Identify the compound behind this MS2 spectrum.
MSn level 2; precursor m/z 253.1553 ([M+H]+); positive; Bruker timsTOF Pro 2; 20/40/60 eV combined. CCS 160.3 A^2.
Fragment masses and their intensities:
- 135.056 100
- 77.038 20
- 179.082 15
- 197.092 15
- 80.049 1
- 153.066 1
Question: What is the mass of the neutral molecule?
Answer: 252.1474
Question: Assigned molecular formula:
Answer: C13H20N2O3
Question: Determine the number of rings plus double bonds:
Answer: 5
Question: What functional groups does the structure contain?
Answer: ester, alcohol, pyrazole
Question: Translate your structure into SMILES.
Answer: c1c(C(=O)OCCO)nn(C(C)(C)C)c1C1CC1
Question: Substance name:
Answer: 2-hydroxyethyl 1-tert-butyl-5-cyclopropyl-1H-pyrazole-3-carboxylate
